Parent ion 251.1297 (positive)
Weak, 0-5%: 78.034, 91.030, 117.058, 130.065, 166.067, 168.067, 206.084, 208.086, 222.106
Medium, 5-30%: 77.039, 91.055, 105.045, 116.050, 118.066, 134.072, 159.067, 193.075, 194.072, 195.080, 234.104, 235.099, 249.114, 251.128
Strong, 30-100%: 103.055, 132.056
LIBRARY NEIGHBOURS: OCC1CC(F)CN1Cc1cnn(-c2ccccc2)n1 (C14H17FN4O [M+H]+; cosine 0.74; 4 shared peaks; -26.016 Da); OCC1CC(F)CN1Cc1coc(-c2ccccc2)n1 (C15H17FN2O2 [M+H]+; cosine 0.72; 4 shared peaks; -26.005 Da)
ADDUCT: [M+H-CH3OH]+
CANDIDATE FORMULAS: C16H18N4O (+2.0 ppm), C13H24F2O2S (+7.6 ppm), C11H24FN2O3P (-7.9 ppm), C10H23ClN4O3 (+9.8 ppm); 19 CHNOPSFCl formulas within 10 ppm
FORMULA: C16H18N4O
FRAGMENTS: 235.099 C14H11N4+; 234.104 C15H12N3+; 159.067 C8H7N4+; 132.056 C7H6N3+; 105.045 C6H5N2+; 103.055 C8H7+; 91.055 C7H7+; 77.039 C6H5+
NEUTRAL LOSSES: H3N (ammonia) to 234.104
RDBE: 10
SMILES: COCc1ccccc1CNc1nnc(C)c(C)c1C#N
NAME: 3-({[2-(methoxymethyl)phenyl]methyl}amino)-5,6-dimethylpyridazine-4-carbonitrile
INSTRUMENT: Bruker timsTOF Pro 2
COLLISION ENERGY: 40 eV
CCS: 156.6
